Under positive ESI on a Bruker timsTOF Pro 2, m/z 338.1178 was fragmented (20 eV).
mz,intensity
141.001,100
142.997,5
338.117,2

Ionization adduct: [M+H]+. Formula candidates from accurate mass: C12H17F6NO3 (-2.2 ppm), C15H19N3O4S (+2.7 ppm), C16H20FN3S2 (+6.7 ppm), C15H16FN3O5 (+9.3 ppm); 69 CHNOPSFCl formulas within 10 ppm. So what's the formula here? C15H19N3O4S. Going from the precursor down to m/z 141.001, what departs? C9H15N3O2. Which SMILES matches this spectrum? N1(C(=O)c2sccc2OC)CCOCC1c1nnc(C(C)C)o1.
